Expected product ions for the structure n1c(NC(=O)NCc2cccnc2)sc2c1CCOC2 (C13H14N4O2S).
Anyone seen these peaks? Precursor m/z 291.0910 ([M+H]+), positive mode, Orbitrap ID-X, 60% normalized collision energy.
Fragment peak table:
56.0129 : 2, 93.0571 : 38, 127.0324 : 51, 135.0553 : 100, 157.0431 : 11
